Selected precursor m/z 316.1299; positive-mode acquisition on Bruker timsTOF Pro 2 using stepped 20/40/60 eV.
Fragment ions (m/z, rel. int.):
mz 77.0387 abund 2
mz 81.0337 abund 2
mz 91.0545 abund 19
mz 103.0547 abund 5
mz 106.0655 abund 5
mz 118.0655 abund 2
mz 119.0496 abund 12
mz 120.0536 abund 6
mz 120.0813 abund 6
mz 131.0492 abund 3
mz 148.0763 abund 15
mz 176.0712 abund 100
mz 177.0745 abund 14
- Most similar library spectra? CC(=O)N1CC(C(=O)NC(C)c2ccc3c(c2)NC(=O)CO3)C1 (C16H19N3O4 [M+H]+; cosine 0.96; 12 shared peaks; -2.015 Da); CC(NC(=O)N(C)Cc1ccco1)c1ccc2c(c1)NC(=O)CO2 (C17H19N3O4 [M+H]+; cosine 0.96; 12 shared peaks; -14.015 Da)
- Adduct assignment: [M+H]+
- Provide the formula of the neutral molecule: C16H17N3O4
- Assign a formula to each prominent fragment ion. 176.0712 C10H10NO2+, 148.0763 C9H10NO+, 120.0813 C8H10N+, 119.0496 C8H7O+, 106.0655 C7H8N+, 103.0547 C8H7+, 91.0545 C7H7+
- Enter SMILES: CC(NC(=O)NCc1ccco1)c1ccc2c(c1)NC(=O)CO2
